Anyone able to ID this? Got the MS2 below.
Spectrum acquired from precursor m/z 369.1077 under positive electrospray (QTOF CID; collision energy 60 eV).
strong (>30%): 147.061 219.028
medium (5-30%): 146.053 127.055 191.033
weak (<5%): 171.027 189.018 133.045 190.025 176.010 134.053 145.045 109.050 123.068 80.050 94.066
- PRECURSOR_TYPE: [M+H]+
- Determine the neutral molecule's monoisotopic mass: 368.0995
- Give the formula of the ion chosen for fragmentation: C20H18FN2O2S+
- Label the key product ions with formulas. 219.028 C12H8FOS+; 191.033 C11H8FS+; 189.018 C11H6FS+
- Interpret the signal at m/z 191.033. C11H8FS+
- What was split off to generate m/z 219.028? C8H10N2O
- Composition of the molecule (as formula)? C20H17FN2O2S
- From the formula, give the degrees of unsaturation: 13
- Anyone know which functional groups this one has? amide; benzene ring; pyridine; thiophene; aryl fluoride
- Structure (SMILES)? Cc1cnc2c(c1)N(C(=O)c1cc(-c3ccc(F)cc3)c(C)s1)CCO2
